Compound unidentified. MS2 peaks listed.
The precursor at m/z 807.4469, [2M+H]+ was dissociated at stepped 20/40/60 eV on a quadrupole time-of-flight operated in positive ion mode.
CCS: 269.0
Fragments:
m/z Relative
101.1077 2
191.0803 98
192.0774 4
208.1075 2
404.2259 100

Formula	C18H28F3N5O2
Smiles	Cc1nn(C)c(C)c1C(NC(=O)NC1CCN(C(=O)C(C)C)CC1)C(F)(F)F
